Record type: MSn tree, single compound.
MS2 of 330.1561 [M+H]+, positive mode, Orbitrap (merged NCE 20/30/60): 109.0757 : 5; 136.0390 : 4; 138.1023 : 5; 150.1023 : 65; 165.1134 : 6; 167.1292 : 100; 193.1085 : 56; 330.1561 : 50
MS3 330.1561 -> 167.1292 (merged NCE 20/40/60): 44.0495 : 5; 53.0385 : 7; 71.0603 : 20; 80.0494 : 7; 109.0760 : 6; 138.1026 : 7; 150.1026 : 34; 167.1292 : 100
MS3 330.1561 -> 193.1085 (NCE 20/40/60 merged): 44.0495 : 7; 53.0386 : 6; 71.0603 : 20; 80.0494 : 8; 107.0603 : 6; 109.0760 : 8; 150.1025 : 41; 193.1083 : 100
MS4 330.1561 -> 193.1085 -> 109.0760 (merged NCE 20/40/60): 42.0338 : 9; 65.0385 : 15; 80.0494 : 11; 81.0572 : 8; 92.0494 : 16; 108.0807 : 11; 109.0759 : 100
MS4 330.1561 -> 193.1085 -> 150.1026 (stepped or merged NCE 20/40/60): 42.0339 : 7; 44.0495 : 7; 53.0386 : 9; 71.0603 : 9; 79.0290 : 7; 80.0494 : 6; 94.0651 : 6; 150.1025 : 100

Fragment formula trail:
C16H20N5O3+ -(C8H5NO3)-> C8H15N4+
C16H20N5O3+ -(C7H7NO2)-> C9H13N4O+ -(C3H4N2O)-> C6H9N2+
C16H20N5O3+ -(C7H7NO2)-> C9H13N4O+ -(CHNO)-> C8H12N3+
Assigned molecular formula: C16H19N5O3
Can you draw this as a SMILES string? Cc1cc(CNC(=O)Nc2ccc3c(c2)OCO3)nc(N(C)C)n1
